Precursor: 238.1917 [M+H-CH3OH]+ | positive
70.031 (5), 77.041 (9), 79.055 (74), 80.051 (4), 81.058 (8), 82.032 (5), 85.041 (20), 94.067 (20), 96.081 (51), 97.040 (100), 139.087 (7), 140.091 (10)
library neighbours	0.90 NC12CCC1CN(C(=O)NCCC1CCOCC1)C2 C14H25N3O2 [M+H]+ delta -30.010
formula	C14H27N3O2
smiles	CCC(CC)(CNC(=O)N1CC2CCC2(N)C1)OC
instrument	Bruker timsTOF Pro 2
collision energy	40 eV
ccs	157.6
